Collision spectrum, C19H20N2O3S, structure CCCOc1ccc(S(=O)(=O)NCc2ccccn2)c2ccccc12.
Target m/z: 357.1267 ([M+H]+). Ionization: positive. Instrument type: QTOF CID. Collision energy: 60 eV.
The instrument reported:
-----
- m/z 115.055: 1.000
- m/z 143.050: 0.701
- m/z 159.045: 0.546
- m/z 131.050: 0.414
- m/z 92.050: 0.321
- m/z 103.055: 0.221
- m/z 105.034: 0.154
- m/z 77.039: 0.036
- m/z 89.039: 0.029
- m/z 171.023: 0.028
-----
CCS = 187.5
